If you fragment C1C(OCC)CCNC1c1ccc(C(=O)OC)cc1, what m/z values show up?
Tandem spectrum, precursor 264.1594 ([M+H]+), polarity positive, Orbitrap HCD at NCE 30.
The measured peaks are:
189.0909 100
73.0648 89
218.1175 83
58.0652 52
175.0754 45
145.1012 35
149.0597 24
45.0336 21
117.0699 16
264.1595 16
161.0597 15
129.0698 10
157.0647 8
131.0855 8
193.0860 6
105.0698 6
